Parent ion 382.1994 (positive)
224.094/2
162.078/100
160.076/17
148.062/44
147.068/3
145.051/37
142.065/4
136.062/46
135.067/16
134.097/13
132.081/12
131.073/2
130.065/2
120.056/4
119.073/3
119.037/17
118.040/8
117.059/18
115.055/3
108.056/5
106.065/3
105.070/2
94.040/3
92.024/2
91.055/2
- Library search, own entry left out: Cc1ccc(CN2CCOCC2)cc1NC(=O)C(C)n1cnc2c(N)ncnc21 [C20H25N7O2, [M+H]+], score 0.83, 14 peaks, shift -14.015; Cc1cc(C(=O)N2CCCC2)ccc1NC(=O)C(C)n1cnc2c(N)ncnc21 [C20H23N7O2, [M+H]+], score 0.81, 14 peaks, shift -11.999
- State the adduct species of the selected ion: [M+H]+
- Candidate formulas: C18H36ClNOS2 (-1.5 ppm), C19H23N7O2 (+2.1 ppm), C18H30F3NO2S (-7.4 ppm), C13H28FN7O3S (-9.7 ppm); 56 CHNOPSFCl formulas within 10 ppm
- Anyone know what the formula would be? C19H23N7O2
- Major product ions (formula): 162.078 C7H8N5+; 148.062 C6H6N5+; 136.062 C5H6N5+
- Diagnostic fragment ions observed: 136.062 = protonated adenine
- Identified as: 5-[2-(6-amino-9H-purin-9-yl)propanamido]-2-methyl-N-(propan-2-yl)benzamide
- Canonical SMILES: Cc1ccc(NC(=O)C(C)n2cnc3c(N)ncnc32)cc1C(=O)NC(C)C
- Instrument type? Bruker timsTOF Pro 2
- Energy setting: 60 eV
- CCS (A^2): 191.5
